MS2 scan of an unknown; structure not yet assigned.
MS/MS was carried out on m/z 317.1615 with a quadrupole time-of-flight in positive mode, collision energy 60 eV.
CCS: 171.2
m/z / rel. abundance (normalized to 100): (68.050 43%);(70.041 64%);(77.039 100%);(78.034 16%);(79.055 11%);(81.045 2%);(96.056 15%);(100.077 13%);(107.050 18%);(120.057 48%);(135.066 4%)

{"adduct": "[M+H]+", "formula": "C16H20N4O3", "smiles": "n1cnc(C2CC(OC)CN2C(=O)CCOc2ccccc2)[nH]1"}
